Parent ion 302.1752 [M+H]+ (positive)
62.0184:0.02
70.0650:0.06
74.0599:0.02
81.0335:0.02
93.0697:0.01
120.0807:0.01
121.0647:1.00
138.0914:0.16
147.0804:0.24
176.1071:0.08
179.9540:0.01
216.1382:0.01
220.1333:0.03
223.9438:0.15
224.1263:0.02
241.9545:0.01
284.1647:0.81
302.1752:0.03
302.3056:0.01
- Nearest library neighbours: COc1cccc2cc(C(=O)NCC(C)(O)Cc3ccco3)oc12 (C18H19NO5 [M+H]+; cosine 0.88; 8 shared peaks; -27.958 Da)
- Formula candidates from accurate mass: C9H25FN5O3P (+0.1 ppm), C18H23NO3 (+0.4 ppm), C8H21F2N7O3 (+1.8 ppm), C11H23N7OS (-1.8 ppm), C12H24N5O2P (+3.9 ppm); 11 CHNOPSFCl formulas within 5 ppm
- Formula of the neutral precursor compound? C18H23NO3
- MS2 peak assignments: 284.1647 C18H22NO2+; 176.1071 C11H14NO+; 147.0804 C10H11O+; 138.0914 C8H12NO+; 121.0647 C8H9O+
- Assigned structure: CC(O)(CNC(=O)CCCc1ccccc1)Cc1ccco1
- Instrument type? Orbitrap ID-X
- CE: NCE 15
